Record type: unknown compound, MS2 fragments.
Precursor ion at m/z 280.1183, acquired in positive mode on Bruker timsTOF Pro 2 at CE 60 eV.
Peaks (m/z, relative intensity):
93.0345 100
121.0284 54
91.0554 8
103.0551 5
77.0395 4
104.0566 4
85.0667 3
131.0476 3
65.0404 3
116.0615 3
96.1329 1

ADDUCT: [M+H]+
PRECURSOR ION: C14H18NO5+
FRAGMENTS: 121.0284 C7H5O2+, 103.0551 C8H7+, 93.0345 C6H5O+, 91.0554 C7H7+, 77.0395 C6H5+
FORMULA: C14H17NO5
RDBE: 7
GROUPS: carboxylic acid, amide, benzene ring
SMILES: O=C(O)CNC(=O)c1cccc(OCC2CCCO2)c1
